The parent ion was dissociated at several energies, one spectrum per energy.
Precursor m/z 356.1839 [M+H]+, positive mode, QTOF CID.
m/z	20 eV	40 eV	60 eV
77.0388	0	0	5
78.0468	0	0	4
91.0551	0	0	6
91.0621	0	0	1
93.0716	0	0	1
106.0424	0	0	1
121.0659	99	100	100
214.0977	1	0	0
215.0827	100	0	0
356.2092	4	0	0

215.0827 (C12H11N2O2+) dominates at low energy and 121.0659 (C8H9O+) at high energy.
Q: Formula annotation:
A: C17H21N7O2
Q: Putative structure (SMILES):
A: CCCC(NC(=O)c1cnn(Cc2ccc(OC)cc2)c1)c1nnn[nH]1
